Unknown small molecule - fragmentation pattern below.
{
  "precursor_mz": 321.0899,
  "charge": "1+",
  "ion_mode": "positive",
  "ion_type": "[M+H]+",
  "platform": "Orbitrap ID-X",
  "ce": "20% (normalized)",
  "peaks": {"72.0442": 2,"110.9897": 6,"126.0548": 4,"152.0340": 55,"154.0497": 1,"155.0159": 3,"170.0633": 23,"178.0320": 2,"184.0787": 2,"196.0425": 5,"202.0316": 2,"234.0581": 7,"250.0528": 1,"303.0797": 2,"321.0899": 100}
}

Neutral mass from [M+H]+: 321.0899 - 1.0073 = 320.0826 Da.
Of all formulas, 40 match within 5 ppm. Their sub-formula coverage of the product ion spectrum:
C13H18F2N2OS2 -0.7 ppm, 82%
C15H16N2O4S -1.4 ppm, 100%
C9H17N6O3PS +1.8 ppm, 97%
C12H14F2N2O6 +2.0 ppm, 53%
C12H17FN2O5S -5.0 ppm, 90%
Taking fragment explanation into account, C15H16N2O4S ranks highest (-1.4 ppm; RDBE 9).
Consistent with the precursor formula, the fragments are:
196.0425 C9H10NO2S+, loss of C6H7NO2
170.0633 C8H12NOS+, loss of C7H5NO3
152.0340 C7H6NO3+, loss of C8H11NOS
126.0548 C6H8NO2+, loss of C9H9NO2S
110.9897 C5H3OS+, loss of C10H14N2O3
The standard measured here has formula C15H16N2O4S and structure COc1cc(=O)[nH]cc1C(=O)N1CCOC(c2ccsc2)C1.
